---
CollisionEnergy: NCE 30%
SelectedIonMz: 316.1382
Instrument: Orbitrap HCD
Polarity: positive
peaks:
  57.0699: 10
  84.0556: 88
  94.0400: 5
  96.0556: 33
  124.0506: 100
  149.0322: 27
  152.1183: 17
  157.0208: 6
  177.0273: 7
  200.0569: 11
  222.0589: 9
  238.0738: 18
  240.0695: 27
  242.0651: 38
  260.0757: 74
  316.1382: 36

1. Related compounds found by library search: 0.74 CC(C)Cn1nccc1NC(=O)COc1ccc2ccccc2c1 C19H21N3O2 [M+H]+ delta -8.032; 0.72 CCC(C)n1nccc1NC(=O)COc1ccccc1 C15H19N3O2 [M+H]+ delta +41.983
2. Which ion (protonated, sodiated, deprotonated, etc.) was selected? [M+H]+
3. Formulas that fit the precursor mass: C13H16F3N5O (+0.7 ppm), C10H17F4N5O2 (-2.9 ppm), C9H23FN5O2PS (+4.8 ppm); 19 CHNOPSFCl formulas within 5 ppm
4. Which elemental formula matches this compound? C13H16F3N5O
5. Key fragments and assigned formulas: 260.0757 C9H9F3N5O+, 242.0651 C9H7F3N5+, 240.0695 C9H8F2N5O+, 152.1183 C8H14N3+, 149.0322 C5H4F3N2+, 124.0506 C5H6N3O+, 96.0556 C4H6N3+, 84.0556 C3H6N3+
6. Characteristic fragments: 57.0699 = butyl cation
7. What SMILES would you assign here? CCCCn1nccc1NC(=O)Cn1ccc(C(F)(F)F)n1
